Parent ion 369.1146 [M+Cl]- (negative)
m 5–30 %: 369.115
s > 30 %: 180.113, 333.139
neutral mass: 334.1463
candidate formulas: C13H26ClF3N2S (-1.6 ppm), C16H22N4O2S (-3.4 ppm), C16H28ClO3P (-3.8 ppm); 27 CHNOPSFCl formulas within 5 ppm
formula: C16H22N4O2S
precursor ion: C16H22ClN4O2S-
groups: urea; thiophene; pyrazole
smiles: CC(NC(=O)Nc1cc(C2CCCOC2)nn1C)c1cccs1
instrument: Orbitrap ID-X
collision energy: 20% (normalized)
